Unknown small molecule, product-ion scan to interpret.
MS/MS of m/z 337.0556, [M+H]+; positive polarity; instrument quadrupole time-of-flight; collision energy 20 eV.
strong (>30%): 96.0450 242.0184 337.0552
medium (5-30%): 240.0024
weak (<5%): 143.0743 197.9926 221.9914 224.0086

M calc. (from [M+H]+): 337.0556 - 1.0073 = 336.0483 Da
Allowing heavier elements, C15H17BrN2O2 fits at +2.9 ppm (RDBE 8).
Interpreting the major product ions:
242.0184 C10H13BrNO+, loss of C5H5NO
240.0024 C10H11BrNO+, loss of C5H7NO
96.0450 C5H6NO+, loss of C10H12BrNO
Which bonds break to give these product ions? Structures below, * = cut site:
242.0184 *N1CCOC(c2cccc(Br)c2)C1
240.0024 *N1CCOC(c2cccc(Br)c2)C1
96.0450 *Cc1cnoc1C
Identified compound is 2-(3-bromophenyl)-4-[(5-methyl-1,2-oxazol-4-yl)methyl]morpholine; C15H17BrN2O2; Cc1oncc1CN1CCOC(c2cccc(Br)c2)C1
